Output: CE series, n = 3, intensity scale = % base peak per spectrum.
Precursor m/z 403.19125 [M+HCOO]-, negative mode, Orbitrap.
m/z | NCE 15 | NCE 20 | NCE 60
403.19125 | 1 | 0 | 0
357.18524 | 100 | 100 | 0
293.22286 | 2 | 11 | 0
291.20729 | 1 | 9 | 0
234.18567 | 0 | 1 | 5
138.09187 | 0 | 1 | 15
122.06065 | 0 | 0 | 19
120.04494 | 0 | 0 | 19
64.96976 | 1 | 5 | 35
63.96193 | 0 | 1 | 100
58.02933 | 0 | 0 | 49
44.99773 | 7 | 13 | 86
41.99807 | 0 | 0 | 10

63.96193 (O2S-) becomes the base peak at high energy, while 357.18524 (C17H29N2O4S-) holds that role at low energy.
{"formula": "C17H30N2O4S", "smiles": "CC(=O)N1CC2(C1)C(C(=O)NC(C)(C)CC(C)(C)C)CCS2(=O)=O"}
